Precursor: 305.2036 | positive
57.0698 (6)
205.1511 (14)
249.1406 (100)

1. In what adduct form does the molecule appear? [M+H]+
2. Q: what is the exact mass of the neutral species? 304.1962
3. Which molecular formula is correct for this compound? C15H26F2N2O2
4. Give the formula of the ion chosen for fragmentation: C15H27F2N2O2+
5. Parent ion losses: C4H8 (butene) to 249.1406; C5H8O2 (a Boc group, as isobutene + CO2) to 205.1511
6. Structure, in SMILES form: C1CCCCN1C1CCN(C(=O)OC(C)(C)C)CC1(F)F
7. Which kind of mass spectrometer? Orbitrap ID-X
8. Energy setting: 30% (normalized)
